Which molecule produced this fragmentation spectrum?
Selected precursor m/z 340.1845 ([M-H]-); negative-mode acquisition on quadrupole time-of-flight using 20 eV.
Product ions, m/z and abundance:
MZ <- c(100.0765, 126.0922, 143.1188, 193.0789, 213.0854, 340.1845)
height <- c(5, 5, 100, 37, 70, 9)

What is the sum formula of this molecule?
C17H25F2N3O2
Write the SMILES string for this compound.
CCC(NC(=O)NC(C)CC(=O)NC(C)C)c1cc(F)ccc1F
